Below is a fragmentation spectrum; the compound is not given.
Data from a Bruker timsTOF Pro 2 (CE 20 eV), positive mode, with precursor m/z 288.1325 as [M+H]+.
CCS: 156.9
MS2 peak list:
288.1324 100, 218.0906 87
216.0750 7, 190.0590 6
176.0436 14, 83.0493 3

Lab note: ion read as [M+H]+, so M = 288.1325 - 1.0073 = 287.1252 Da.
Mass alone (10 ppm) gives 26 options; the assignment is C13H16F3N3O, error +2.4 ppm, RDBE 6.
Explaining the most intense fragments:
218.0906 C9H11F3N3+, loss of C4H6O
216.0750 C9H9F3N3+, loss of C4H8O
190.0590 C7H7F3N3+, loss of C6H10O
176.0436 C6H5F3N3+, loss of C7H12O
Substructure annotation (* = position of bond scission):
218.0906 *CN(c1nccc(C(F)(F)F)n1)C1CC1
216.0750 *CN(c1nccc(C(F)(F)F)n1)C1CC1
176.0436 *CN(*)c1nccc(C(F)(F)F)n1
Best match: N-cyclopropyl-N-[(oxolan-3-yl)methyl]-4-(trifluoromethyl)pyrimidin-2-amine (C13H16F3N3O), SMILES FC(F)(F)c1ccnc(N(CC2CCOC2)C2CC2)n1
